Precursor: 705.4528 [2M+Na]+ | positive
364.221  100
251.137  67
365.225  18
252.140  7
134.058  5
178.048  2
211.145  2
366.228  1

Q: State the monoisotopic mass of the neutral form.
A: 341.2315
Q: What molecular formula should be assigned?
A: C17H31N3O4
Q: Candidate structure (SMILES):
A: CCN(CC)C(=O)N1CCCC(C(=O)NC(C(=O)O)C(C)(C)C)C1
Q: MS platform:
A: Bruker timsTOF Pro 2
Q: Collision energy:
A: 60 eV
Q: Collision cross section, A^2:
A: 260.0
